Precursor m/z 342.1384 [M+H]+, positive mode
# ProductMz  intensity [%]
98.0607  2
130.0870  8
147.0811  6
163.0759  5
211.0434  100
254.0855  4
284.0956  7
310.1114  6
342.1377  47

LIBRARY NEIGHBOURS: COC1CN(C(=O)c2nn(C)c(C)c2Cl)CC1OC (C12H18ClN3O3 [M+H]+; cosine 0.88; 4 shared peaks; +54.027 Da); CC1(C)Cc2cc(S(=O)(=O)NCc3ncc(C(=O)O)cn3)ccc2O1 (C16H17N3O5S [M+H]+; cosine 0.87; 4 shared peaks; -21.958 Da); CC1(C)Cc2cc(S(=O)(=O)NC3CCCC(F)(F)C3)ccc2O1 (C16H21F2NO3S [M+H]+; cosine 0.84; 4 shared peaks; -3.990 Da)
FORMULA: C16H23NO5S
GROUPS: methoxy; sulfonamide; benzene ring; morpholine
SMILES: COCC1CN(S(=O)(=O)c2ccc3c(c2)CC(C)(C)O3)CCO1
INSTRUMENT: Bruker timsTOF Pro 2
COLLISION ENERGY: 20 eV
